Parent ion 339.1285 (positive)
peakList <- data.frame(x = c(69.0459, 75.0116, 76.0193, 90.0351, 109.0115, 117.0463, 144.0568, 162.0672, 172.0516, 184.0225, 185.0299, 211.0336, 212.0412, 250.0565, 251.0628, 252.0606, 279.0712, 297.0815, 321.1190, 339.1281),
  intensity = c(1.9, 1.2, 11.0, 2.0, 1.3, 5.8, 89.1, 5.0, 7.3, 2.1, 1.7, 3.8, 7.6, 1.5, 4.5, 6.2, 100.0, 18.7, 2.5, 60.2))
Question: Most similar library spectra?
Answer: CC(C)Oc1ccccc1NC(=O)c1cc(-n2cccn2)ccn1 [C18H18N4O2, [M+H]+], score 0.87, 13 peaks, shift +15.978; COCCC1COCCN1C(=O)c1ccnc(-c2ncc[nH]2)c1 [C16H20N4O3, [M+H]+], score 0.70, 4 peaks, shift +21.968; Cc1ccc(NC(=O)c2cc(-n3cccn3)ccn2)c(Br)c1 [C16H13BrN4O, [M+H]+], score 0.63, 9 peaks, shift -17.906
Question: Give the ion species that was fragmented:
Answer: [M+H]+
Question: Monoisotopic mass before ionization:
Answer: 338.1201
Question: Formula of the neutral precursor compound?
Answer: C18H18N4OS
Question: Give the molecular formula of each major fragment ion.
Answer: 297.0815 C15H13N4OS+, 279.0712 C15H11N4S+, 144.0568 C8H6N3+
Question: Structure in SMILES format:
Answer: CC(C)Sc1ccccc1NC(=O)c1cc(-n2cccn2)ccn1
Question: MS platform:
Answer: Bruker timsTOF Pro 2
Question: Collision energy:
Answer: 20/40/60 eV combined
Question: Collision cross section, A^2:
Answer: 179.0
